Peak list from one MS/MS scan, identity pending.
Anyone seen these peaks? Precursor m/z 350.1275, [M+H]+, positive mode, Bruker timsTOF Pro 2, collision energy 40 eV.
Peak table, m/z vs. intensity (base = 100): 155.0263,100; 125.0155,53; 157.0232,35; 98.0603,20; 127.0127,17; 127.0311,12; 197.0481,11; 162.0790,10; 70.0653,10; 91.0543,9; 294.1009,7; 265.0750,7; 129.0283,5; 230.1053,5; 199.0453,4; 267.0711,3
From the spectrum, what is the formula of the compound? C17H20ClN3O3. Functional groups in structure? amide; methoxy; benzene ring; pyrrolidine; aryl chloride. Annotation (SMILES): CCC(=O)N1CCC(c2nc(Cc3cc(Cl)ccc3OC)no2)C1. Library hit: 1-(3-{3-[(5-chloro-2-methoxyphenyl)methyl]-1,2,4-oxadiazol-5-yl}pyrrolidin-1-yl)propan-1-one.
